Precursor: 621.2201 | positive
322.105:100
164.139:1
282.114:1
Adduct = [2M+Na]+
Formula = C17H17NO4
Groups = amide, phenol, benzene ring
Smiles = CCc1cc(O)ccc1NC(=O)c1ccc2c(c1)OCCO2
Instrument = Bruker timsTOF Pro 2
Collision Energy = 40 eV
Ccs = 254.0
